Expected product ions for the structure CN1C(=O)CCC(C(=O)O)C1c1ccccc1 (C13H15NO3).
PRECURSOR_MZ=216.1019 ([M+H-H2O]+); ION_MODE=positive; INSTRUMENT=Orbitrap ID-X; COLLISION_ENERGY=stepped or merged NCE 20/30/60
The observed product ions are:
LARGE (over 30%)	115.0538,143.0488,156.1014,157.0644,185.0594
MEDIUM (5 to 30%)	58.0285,91.0539,128.0614,129.0695,188.1073,216.1022
